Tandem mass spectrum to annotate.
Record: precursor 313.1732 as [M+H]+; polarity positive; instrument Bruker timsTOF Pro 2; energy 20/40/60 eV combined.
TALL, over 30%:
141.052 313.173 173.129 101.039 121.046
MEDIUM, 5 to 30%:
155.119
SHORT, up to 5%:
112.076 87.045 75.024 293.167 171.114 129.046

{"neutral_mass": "312.1649", "formula": "C16H22F2N2O2", "rdbe": "6", "smiles": "CC(c1ccc(F)cc1F)N1CCN(CCCC(=O)O)CC1"}
